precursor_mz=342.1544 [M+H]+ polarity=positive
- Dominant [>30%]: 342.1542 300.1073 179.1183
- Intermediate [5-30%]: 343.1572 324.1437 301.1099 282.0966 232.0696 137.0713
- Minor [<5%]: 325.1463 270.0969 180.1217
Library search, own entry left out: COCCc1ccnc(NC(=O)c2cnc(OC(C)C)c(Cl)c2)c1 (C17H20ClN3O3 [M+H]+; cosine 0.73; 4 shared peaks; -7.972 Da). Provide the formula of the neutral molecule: C15H18F3N5O. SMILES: CC(C)n1nccc1C1OCCC1Nc1ccc(C(F)(F)F)nn1. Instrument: Bruker timsTOF Pro 2. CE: 20 eV. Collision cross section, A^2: 172.8.
